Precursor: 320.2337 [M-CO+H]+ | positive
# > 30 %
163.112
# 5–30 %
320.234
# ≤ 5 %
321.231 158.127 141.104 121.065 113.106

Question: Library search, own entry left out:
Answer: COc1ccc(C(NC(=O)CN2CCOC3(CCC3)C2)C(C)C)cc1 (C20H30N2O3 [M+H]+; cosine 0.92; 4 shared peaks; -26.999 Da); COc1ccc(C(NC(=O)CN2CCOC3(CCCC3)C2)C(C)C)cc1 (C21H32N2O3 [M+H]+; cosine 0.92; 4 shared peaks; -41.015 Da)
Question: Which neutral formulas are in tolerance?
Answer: C12H29N9OS (-0.7 ppm), C19H29N3O3 (+1.3 ppm), C17H34NO4P (-3.5 ppm), C14H29F4N3O2 (+5.0 ppm), C15H25N9O (+9.0 ppm); 19 CHNOPSFCl formulas within 10 ppm
Question: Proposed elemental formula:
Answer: C19H29N3O3
Question: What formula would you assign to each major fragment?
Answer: 163.112 C11H15O+; 121.065 C8H9O+; 113.106 C6H13N2+
Question: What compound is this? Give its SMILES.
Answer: CCC1C(=O)NCCN1CC(=O)NC(c1ccc(OC)cc1)C(C)C
Question: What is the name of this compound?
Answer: 2-(2-ethyl-3-oxopiperazin-1-yl)-N-[1-(4-methoxyphenyl)-2-methylpropyl]acetamide
Question: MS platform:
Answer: Bruker timsTOF Pro 2
Question: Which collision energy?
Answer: 20 eV
Question: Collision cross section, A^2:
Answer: 183.7
